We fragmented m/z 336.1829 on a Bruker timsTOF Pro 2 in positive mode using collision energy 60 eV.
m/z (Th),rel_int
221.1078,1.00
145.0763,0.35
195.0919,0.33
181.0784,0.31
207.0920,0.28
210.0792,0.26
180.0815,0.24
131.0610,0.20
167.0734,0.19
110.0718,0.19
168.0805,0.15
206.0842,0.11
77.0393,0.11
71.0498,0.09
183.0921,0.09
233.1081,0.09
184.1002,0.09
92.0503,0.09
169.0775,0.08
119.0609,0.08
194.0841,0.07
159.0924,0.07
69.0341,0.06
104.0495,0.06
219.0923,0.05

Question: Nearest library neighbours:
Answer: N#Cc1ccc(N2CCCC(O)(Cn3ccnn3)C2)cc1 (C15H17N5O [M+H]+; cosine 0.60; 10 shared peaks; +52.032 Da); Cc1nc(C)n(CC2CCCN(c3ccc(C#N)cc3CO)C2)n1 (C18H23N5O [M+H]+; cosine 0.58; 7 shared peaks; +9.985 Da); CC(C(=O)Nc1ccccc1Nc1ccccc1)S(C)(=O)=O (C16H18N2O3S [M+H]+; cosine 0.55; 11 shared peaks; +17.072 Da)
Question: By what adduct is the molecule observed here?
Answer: [M+H]+
Question: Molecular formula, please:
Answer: C19H21N5O
Question: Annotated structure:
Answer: CN(c1ccccc1)c1ccccc1NC(=O)CCCn1cncn1
